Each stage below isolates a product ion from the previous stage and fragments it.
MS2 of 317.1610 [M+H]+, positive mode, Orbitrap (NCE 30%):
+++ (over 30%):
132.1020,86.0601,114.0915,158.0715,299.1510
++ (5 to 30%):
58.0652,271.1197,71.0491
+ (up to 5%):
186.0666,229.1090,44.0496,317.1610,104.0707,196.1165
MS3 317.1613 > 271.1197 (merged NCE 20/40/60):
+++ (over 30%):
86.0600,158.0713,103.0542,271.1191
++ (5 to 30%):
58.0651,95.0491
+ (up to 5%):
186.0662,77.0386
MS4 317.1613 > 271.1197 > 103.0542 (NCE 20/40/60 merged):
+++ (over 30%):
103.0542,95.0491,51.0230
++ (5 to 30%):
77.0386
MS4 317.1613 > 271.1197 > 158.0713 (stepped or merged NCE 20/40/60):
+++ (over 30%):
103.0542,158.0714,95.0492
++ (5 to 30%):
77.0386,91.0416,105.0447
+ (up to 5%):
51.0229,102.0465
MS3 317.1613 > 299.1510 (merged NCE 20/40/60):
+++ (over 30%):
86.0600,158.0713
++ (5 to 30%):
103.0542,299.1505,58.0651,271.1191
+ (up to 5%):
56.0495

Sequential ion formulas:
C16H21N4O3+ -(C2H6O)-> C14H15N4O2+ -(C5H7NO2)-> C9H8N3+
C16H21N4O3+ -(H2O)-> C16H19N4O2+
Formula: C16H20N4O3
Smiles: C1CN(C(=O)Cc2cnn(-c3ccccc3)n2)C(CCO)CO1
